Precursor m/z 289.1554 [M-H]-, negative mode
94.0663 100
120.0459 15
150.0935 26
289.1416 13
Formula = C16H22N2O3
Fragments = 150.0935 C9H12NO-; 120.0459 C7H6NO-; 94.0663 C6H8N-
Smiles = Cc1ccc(C(=O)N2C(C(=O)O)CC3CCCCC32)n1C
Instrument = Bruker timsTOF Pro 2
Collision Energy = 40 eV
Ccs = 172.3
